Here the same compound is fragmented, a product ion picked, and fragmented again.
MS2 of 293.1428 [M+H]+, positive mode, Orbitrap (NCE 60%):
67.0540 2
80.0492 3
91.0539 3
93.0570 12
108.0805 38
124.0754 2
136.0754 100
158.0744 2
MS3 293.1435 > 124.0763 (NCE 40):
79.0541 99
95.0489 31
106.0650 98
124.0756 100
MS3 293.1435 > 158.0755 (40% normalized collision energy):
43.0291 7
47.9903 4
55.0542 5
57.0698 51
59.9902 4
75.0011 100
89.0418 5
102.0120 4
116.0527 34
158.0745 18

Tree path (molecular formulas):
C14H21N4OS+ -(C7H11N3S)-> C7H10NO+
C14H21N4OS+ -(C8H9NO)-> C6H12N3S+
Question: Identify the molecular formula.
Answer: C14H20N4OS
Question: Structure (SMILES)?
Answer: Cc1cc(C)c(CNc2nc(C(C)(C)C)ns2)c(=O)[nH]1
